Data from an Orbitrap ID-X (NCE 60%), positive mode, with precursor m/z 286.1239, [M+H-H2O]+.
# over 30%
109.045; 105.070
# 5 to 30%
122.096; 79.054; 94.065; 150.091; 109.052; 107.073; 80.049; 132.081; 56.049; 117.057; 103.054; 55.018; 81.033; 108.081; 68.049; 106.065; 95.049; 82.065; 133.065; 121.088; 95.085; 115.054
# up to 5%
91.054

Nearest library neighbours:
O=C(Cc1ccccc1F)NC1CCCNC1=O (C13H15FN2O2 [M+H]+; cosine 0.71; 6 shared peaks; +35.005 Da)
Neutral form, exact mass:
303.1271
Determine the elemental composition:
C17H18FNO3
Enter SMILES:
O=C(Cc1ccc(F)cc1)NCC(O)(c1ccco1)C1CC1
